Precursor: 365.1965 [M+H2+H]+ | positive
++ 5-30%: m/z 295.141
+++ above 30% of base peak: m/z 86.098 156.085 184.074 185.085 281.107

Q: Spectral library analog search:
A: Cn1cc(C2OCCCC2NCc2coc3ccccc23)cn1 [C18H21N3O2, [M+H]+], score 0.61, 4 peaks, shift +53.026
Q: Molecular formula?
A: C21H22N4O2
Q: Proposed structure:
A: Cc1ccc(C(=O)N2CCCCC2c2cn[nH]c2)cc1Oc1ccncc1
Q: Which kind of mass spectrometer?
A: Bruker timsTOF Pro 2
Q: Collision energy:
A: 60 eV
Q: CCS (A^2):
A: 156.9
